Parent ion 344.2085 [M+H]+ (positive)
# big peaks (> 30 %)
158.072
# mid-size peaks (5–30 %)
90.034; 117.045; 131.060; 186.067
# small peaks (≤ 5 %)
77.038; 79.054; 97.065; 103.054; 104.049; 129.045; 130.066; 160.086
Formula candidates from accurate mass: C18H25N5O2 (+1.2 ppm), C17H29NO6 (+5.1 ppm), C12H27F2N5O4 (-5.5 ppm), C13H23F2N9 (-9.4 ppm); 28 CHNOPSFCl formulas within 10 ppm. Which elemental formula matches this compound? C18H25N5O2. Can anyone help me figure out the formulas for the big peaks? 186.067 C10H8N3O+; 158.072 C9H8N3+; 90.034 C6H4N+. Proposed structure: Cc1nc(-c2cccc(C(=O)NCC3(N(C)C)CCOCC3)c2)n[nH]1. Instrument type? Bruker timsTOF Pro 2. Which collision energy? 60 eV. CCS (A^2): 189.6.
